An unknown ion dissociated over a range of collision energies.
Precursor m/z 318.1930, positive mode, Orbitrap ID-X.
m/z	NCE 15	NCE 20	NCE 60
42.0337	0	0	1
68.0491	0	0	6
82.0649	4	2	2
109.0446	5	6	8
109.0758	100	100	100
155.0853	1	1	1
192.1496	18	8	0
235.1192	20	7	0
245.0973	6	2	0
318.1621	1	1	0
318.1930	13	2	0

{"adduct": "[M+H]+", "formula": "C16H23N5O2", "smiles": "COc1cnc(OC2CCN(Cc3cn(C)nc3C)CC2)nc1", "name": "2-({1-[(1,3-dimethyl-1H-pyrazol-4-yl)methyl]piperidin-4-yl}oxy)-5-methoxypyrimidine"}
